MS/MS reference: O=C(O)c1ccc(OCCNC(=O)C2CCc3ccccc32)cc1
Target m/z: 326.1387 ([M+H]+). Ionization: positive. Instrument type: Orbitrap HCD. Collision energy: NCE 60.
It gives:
dominant (>30%): [117.0697]
intermediate (5-30%): [44.0494	115.0541	121.0282]
minor (<5%): [72.0441	91.0540	188.1070]
